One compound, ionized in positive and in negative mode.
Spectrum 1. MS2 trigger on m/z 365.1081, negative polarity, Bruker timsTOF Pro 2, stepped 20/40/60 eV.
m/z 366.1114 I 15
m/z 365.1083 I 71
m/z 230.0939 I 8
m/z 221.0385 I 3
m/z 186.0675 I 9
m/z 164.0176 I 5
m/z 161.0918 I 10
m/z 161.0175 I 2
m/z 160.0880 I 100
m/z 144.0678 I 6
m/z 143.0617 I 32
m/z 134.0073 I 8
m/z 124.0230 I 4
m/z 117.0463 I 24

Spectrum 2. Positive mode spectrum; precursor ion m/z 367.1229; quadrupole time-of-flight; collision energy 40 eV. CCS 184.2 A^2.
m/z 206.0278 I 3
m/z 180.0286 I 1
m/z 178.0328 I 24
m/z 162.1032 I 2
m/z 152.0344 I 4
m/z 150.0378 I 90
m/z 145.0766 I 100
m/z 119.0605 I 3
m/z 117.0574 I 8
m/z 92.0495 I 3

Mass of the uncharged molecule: 366.1154 from 365.1081 as [M-H]-, 366.1156 from 367.1229 as [M+H]+.
FORMULA: C19H18N4O2S
FRAGMENTS: from the [M-H]- precursor, 186.0675 C10H8N3O-; 160.0880 C9H10N3-; 143.0617 C9H7N2-; 134.0073 C7H4NS-; 117.0463 C7H5N2-
SMILES: c1ccc2[nH]c(C(C)NC(=O)CN3C(=O)CSc4ccccc43)nc2c1
